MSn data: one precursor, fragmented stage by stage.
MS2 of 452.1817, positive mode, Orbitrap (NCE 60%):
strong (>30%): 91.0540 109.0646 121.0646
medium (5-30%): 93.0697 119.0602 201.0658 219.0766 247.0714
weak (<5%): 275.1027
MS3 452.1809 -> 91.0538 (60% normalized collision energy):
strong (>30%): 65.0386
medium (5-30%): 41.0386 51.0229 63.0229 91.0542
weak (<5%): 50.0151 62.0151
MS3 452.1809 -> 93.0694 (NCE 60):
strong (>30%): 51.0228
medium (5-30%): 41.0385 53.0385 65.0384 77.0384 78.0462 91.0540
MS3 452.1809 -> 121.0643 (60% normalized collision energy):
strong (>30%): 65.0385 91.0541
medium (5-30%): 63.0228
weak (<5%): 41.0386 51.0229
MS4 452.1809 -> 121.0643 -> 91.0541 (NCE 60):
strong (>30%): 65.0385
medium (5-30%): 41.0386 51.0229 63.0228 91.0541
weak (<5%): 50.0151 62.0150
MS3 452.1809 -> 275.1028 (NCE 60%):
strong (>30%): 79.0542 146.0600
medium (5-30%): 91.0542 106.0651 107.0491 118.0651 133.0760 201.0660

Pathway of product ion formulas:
C24H26N3O6+ -(C17H19N3O6)-> C7H7+
C24H26N3O6+ -(C17H17N3O6)-> C7H9+
C24H26N3O6+ -(C16H17N3O5)-> C8H9O+ -(CH2O)-> C7H7+
C24H26N3O6+ -(C10H11NO2)-> C14H15N2O4+
Adduct	[M+H]+
Formula	C24H25N3O6
Smiles	CCOC(=O)c1nn(-c2ccc(C)cc2)c(=O)cc1OCC(=O)NCc1ccccc1OC
